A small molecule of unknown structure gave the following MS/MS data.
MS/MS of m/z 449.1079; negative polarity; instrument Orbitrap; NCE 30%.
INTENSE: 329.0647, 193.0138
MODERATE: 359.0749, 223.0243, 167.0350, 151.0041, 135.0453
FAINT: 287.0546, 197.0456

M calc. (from [M-H]-): 449.1079 + 1.0073 = 450.1152 Da
With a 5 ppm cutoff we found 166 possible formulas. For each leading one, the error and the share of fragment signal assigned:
C15H23N4O10P 0.0 ppm, 100%
C18H14N10O5 +0.7 ppm, 100%
C21H22O11 -2.3 ppm, 100%
Tied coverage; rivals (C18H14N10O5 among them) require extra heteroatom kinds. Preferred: C21H22O11, -2.3 ppm, RDBE 11.
Identify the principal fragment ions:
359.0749 C18H15O8-, loss of C3H6O3
329.0647 C17H13O7-, loss of C4H8O4
223.0243 C10H7O6-, loss of C11H14O5
193.0138 C9H5O5-, loss of C12H16O6
167.0350 C8H7O4-, loss of C13H14O7
151.0041 C7H3O4-, loss of C14H18O7
135.0453 C8H7O2-, loss of C13H14O9
Biosynthetic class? Shikimates and Phenylpropanoids; Flavonoids; Flavanones
Which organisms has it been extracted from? Aspalathus linearis
Answer: 2-(3,4-dihydroxyphenyl)-5,7-dihydroxy-6-[3,4,5-trihydroxy-6-(hydroxymethyl)oxan-2-yl]-2,3-dihydrochromen-4-one; C21H22O11; O=C1CC(c2ccc(O)c(O)c2)Oc2cc(O)c(C3OC(CO)C(O)C(O)C3O)c(O)c21
Remember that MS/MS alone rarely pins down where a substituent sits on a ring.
